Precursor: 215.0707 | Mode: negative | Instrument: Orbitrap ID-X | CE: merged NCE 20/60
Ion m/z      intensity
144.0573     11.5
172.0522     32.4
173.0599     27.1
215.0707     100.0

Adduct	[M-H]-
Fragments	173.0599 C11H9O2-, 172.0522 C11H8O2-, 144.0573 C10H8O-
Formula	C13H12O3
Np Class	Polyketides / Naphthalenes / Naphthalenes and derivatives
Groups	ketone; phenol; benzene ring
Smiles	CC(=O)c1c(C)cc2cccc(O)c2c1O
Name	Nepodin
